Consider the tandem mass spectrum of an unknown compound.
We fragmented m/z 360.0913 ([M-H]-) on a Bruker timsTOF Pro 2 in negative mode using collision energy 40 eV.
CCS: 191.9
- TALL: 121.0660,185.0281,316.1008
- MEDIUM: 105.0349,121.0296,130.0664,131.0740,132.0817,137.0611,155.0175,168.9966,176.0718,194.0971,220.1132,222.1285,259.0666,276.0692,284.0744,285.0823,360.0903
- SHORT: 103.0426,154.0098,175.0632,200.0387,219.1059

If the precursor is [M-H]-, then M = 360.0913 + 1.0073 = 361.0986 Da.
Elemental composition C18H19NO5S (+0.5 ppm, RDBE 10), picked from 98 formulas within 10 ppm.
Main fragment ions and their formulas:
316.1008 C17H18NO3S-, loss of carbon dioxide (CO2)
284.0744 C16H14NO2S-, loss of C2H4O3
276.0692 C14H14NO3S-, loss of C4H4O2
185.0281 C8H9O3S-, loss of C10H9NO2
168.9966 C7H5O3S-, loss of C11H13NO2
155.0175 C7H7O2S-, loss of C11H11NO3
132.0817 C9H10N-, loss of C9H8O5S
131.0740 C9H9N-, loss of C9H9O5S
121.0660 C8H9O-, loss of C10H9NO4S
These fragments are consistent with rac-(1R,2R)-2-{4-[4-(methoxymethyl)benzenesulfonamido]phenyl}cyclopropane-1-carboxylic acid, C18H19NO5S (COCc1ccc(S(=O)(=O)Nc2ccc(C3CC3C(=O)O)cc2)cc1).
